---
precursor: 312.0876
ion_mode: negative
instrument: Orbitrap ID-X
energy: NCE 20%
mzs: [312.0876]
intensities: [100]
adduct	[M-H]-
formula	C17H15NO5
smiles	COc1cc(OC)cc(C(=O)Nc2ccc3c(c2)COC3=O)c1
